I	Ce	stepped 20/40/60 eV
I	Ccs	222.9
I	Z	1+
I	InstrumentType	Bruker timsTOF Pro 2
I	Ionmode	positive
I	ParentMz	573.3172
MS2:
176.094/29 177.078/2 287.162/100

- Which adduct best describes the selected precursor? [2M+H]+
- State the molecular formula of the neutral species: C14H18N6O
- Any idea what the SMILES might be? CC1NC(=O)CCC1Nc1nccn2c(C3CC3)nnc12
